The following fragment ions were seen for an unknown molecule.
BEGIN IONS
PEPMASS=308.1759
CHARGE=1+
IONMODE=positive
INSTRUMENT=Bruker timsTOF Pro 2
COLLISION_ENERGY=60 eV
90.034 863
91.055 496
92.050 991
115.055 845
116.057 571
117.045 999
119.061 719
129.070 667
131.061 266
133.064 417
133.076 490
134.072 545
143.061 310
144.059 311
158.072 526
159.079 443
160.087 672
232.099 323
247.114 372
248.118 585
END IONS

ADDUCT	[M+H]+
FORMULA	C19H21N3O
SMILES	Cc1ccc(C2CN(c3nc(C)ccc3C#N)CCO2)c(C)c1
